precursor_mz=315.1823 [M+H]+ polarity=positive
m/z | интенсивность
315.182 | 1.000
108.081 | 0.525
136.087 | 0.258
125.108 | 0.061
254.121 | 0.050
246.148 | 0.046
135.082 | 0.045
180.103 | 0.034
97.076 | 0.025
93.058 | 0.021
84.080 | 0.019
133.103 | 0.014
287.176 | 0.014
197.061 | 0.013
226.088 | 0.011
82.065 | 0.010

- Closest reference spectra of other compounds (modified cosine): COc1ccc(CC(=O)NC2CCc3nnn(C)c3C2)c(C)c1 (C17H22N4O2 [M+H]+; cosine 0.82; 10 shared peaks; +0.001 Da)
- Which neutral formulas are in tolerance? C12H25F3N4S (-0.6 ppm), C17H22N4O2 (+2.4 ppm), C10H27FN6S2 (+8.8 ppm), C14H23F5N2 (-9.9 ppm); 28 CHNOPSFCl formulas within 10 ppm
- Elemental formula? C17H22N4O2
- Fragmentation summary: 180.103 C10H14NO2+; 136.087 C7H10N3+; 135.082 C9H11O+; 108.081 C7H10N+
- Rings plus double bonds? 9
- What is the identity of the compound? 2-(4-ethoxyphenyl)-N-(1-methyl-4,5,6,7-tetrahydro-1H-1,2,3-benzotriazol-6-yl)acetamide
- Predicted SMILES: C(C(=O)NC1CCc2nnn(C)c2C1)c1ccc(OCC)cc1
- MS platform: Bruker timsTOF Pro 2
- Collision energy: 20 eV
- CCS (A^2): 175.7
